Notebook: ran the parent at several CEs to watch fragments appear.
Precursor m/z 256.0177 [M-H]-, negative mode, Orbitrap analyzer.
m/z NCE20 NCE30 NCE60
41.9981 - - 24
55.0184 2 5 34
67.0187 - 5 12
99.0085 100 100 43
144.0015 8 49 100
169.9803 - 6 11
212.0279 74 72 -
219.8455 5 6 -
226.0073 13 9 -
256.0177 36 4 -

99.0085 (C4H3O3-) rules the low-energy spectrum, and 144.0015 (C6H4ClFN-) rules the high-energy one.
Molecular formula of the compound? C11H9ClFNO3
Structure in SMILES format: C1C(C(=O)O)CC(=O)N1c1ccc(Cl)c(F)c1
